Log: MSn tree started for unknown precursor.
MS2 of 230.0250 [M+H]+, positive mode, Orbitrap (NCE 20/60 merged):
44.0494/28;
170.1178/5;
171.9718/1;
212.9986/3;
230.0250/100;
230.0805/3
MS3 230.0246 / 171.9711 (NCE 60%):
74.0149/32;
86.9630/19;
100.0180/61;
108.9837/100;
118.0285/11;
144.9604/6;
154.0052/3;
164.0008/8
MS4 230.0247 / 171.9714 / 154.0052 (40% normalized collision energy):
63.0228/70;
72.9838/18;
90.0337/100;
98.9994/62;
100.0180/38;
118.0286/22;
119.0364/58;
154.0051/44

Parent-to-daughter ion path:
C9H10Cl2N3+, minus C2H6N2 gives C7H4Cl2N+
{"formula": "C9H9Cl2N3", "smiles": "Clc1cccc(Cl)c1NC1=NCCN1", "name": "clonidine"}
